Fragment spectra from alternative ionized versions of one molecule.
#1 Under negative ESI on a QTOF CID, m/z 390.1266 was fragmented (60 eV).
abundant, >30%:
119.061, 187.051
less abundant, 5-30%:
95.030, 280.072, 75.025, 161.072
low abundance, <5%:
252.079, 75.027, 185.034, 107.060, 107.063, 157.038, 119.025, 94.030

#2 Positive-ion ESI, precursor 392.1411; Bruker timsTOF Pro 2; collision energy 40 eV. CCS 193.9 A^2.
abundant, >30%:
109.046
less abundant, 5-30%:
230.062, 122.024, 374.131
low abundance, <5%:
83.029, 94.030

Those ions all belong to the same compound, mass 391.1339 from 390.1266 as [M-H]-, 391.1338 from 392.1411 as [M+H]+.
formula	C22H18FN3O3
fragments	from the [M-H]- precursor, 280.072 C15H10N3O3-, 187.051 C10H7N2O2-, 119.061 C7H7N2-, 95.030 C6H4F-, 75.025 C6H3-
smiles	c1ccc(C(=O)Nc2ccc3c(c2)NC(=O)CC3)c(OCc2ccccc2F)n1
